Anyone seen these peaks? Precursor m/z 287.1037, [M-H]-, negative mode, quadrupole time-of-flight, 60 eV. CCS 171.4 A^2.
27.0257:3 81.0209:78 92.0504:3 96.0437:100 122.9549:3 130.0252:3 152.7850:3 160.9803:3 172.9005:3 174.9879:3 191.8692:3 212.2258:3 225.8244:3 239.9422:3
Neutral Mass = 288.1110
Formula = C15H16N2O4
Fragments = 96.0437 C5H6NO-; 27.0257 C2H3-
Smiles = Cc1cnc(CN2CCOc3ccccc3C2C(=O)O)o1
